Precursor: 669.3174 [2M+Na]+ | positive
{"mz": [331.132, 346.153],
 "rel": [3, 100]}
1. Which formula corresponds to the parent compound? C19H21N3O2
2. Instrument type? Bruker timsTOF Pro 2
3. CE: 20/40/60 eV combined
4. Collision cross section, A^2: 245.8
